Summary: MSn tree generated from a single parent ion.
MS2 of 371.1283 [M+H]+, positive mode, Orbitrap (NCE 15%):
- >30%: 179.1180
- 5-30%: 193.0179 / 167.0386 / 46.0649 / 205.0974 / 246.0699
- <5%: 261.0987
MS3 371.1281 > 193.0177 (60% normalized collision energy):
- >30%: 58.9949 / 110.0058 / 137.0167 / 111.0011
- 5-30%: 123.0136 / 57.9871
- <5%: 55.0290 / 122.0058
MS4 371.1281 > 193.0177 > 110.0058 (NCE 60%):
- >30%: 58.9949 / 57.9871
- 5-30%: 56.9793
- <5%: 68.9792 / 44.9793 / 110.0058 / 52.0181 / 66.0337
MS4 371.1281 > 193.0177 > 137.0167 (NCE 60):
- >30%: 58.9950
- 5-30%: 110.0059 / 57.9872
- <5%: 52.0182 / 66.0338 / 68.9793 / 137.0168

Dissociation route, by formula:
C17H19N6O2S+ -(C10H14N2O)-> C7H5N4OS+ -(CN2O)-> C6H5N2S+
formula: C17H18N6O2S
smiles: CN(C)C(=O)Cc1ccccc1NC(=O)Nc1cn[nH]c1-c1nccs1
name: N,N-dimethyl-2-[2-({[3-(1,3-thiazol-2-yl)-1H-pyrazol-4-yl]carbamoyl}amino)phenyl]acetamide
